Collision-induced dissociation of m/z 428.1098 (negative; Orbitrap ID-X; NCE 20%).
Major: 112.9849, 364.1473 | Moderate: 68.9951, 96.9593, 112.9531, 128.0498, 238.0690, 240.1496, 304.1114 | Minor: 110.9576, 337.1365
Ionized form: [M-H]-
Formula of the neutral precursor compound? C21H23N3O3S2
Key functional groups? amide, sulfonamide, benzene ring, thiophene
Best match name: 1-[4-(4-METHYL-1,1-DIOXIDO-5-PHENYL-3-ISOTHIAZOLYL)-1,4-DIAZEPAN-1-YL]-2-(2-THIENYL)ETHANONE
Elucidated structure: CC1=C(c2ccccc2)S(=O)(=O)N=C1N1CCCN(C(=O)Cc2cccs2)CC1
